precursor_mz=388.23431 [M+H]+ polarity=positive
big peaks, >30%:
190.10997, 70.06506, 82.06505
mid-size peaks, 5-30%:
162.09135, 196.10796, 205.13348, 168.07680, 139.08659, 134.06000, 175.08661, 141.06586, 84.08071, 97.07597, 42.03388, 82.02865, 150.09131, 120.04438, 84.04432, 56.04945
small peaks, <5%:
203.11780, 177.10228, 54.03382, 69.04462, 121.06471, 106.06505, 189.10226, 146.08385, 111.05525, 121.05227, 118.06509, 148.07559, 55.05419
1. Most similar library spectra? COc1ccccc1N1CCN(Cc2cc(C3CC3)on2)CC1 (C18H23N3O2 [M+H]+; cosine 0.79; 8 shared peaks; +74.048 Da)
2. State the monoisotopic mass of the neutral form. 387.2270
3. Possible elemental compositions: C20H29N5O3 (0.0 ppm), C19H37Cl2F2N (-0.2 ppm), C16H34FNO8 (+0.5 ppm), C20H32ClF2N3 (+4.5 ppm); 23 CHNOPSFCl formulas within 5 ppm
4. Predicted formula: C20H29N5O3
5. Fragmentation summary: 196.10796 C9H14N3O2+; 190.10997 C11H14N2O+; 162.09135 C10H12NO+; 82.06505 C5H8N+; 70.06506 C4H8N+
6. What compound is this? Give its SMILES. COc1ccccc1N1CCN(CCCNc2cc(=O)n(C)c(=O)n2C)CC1
7. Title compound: urapidil
8. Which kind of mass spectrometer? Orbitrap ID-X
9. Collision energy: NCE 60
